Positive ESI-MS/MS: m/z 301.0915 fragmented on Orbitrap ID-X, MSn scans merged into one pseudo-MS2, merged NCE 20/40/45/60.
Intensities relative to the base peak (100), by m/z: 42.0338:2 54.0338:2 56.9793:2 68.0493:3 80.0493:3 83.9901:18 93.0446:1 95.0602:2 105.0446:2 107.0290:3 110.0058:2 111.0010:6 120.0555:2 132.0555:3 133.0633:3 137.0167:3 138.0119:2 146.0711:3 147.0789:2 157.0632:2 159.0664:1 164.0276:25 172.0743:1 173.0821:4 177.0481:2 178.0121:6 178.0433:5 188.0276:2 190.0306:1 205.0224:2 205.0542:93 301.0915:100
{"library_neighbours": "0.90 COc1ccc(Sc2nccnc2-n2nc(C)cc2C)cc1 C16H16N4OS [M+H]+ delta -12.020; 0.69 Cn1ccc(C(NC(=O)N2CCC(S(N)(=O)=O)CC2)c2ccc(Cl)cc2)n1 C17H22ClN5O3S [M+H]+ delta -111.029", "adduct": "[M+H]+", "neutral_mass": "300.0845", "formula": "C15H13FN4S", "fragments": "205.0542 C9H9N4S+, 173.0821 C9H9N4+, 111.0010 C4H3N2S+", "rdbe": "11", "smiles": "Cc1cc(C)n(-c2nccnc2Sc2ccccc2F)n1"}
